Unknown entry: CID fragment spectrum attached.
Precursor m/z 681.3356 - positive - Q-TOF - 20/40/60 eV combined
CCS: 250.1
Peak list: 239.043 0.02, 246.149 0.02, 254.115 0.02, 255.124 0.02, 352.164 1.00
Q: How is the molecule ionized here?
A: [2M+Na]+
Q: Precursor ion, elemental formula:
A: C36H46N6NaO6+
Q: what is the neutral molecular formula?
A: C18H23N3O3
Q: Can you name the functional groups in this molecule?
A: amide, benzene ring, piperidine
Q: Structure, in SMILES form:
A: CCC1CCCN(C(=O)c2ccccc2OCc2noc(C)n2)C1
